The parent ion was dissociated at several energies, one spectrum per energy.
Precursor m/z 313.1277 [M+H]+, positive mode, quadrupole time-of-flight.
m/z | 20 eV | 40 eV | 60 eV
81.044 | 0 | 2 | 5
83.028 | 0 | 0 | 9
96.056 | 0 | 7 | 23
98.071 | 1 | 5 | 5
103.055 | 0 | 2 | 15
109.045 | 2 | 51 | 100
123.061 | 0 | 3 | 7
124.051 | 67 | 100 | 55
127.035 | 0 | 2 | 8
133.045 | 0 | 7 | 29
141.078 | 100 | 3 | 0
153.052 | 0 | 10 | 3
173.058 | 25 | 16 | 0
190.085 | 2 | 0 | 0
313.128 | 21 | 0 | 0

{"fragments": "173.058 C9H8F3+, 153.052 C9H7F2+, 141.078 C5H9N4O+, 133.045 C9H6F+, 124.051 C5H6N3O+, 103.055 C8H7+, 96.056 C4H6N3+", "formula": "C14H15F3N4O", "smiles": "c1cn(C)nc1NC(=O)NC(C)(c1ccccc1)C(F)(F)F"}
